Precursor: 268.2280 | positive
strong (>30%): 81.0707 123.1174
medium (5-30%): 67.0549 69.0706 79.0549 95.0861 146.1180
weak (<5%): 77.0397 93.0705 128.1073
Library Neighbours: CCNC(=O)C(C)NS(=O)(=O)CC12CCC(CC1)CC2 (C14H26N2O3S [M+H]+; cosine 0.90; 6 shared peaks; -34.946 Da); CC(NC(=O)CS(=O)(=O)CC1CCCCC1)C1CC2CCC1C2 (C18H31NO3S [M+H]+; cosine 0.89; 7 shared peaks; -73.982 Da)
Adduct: [M+H]+
Candidate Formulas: C16H29NO2 (+3.3 ppm), C9H26FN7O (+9.1 ppm)
Formula: C16H29NO2
Rdbe: 3
Smiles: CC1(C)C2CCCC2C1NCC(CO)C1CCOC1
Name: rac-3-{[(1R,5S)-7,7-dimethylbicyclo[3.2.0]heptan-6-yl]amino}-2-(oxolan-3-yl)propan-1-ol
Instrument: Bruker timsTOF Pro 2
Collision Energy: 40 eV
Ccs: 164.1
